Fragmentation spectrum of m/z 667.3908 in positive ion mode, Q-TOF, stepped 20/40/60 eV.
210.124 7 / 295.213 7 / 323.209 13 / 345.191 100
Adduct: [2M+Na]+
Neutral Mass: 322.2005
Formula: C16H26N4O3
Smiles: CC(C)CC1C(=O)NCCCN1C(=O)c1ccn(CCOC)n1
Name: 4-[1-(2-methoxyethyl)-1H-pyrazole-3-carbonyl]-3-(2-methylpropyl)-1,4-diazepan-2-one
